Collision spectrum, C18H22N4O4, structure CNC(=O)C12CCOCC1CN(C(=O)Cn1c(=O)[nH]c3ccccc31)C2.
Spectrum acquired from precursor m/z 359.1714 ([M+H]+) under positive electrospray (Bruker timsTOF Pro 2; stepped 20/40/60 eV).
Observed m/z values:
strong (>30%): 119.061 [C7H7N2+] 147.057 [C8H7N2O+] 185.129 [C9H17N2O2+] 359.172 [C18H23N4O4+]
medium (5-30%): 126.093 [C7H12NO+] 154.087 [C8H12NO2+] 167.119 [C9H15N2O+] 175.051 [C9H7N2O2+]
weak (<5%): 92.050 [C6H6N+]
CCS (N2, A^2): 185.0
